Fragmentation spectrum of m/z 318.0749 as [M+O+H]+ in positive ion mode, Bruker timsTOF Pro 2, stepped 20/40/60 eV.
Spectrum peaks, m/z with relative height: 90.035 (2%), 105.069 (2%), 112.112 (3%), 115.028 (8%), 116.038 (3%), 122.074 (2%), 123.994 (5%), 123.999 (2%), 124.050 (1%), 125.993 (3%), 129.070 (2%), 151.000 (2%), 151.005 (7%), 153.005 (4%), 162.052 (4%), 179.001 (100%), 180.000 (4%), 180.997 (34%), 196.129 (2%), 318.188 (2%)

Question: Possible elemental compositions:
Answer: C14H12ClN5O (-1.1 ppm), C19H11NO3 (-3.9 ppm), C12H17ClN3O2P (-6.6 ppm), C20H9F2N (+8.0 ppm); 49 CHNOPSFCl formulas within 10 ppm
Question: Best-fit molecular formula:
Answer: C14H12ClN5O
Question: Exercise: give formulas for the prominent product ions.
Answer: 179.001 C8H4ClN2O+; 151.005 C7H4ClN2+; 115.028 C7H3N2+
Question: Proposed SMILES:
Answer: O=C(c1cnn2cccc(Cl)c12)N1CCc2nc[nH]c2C1
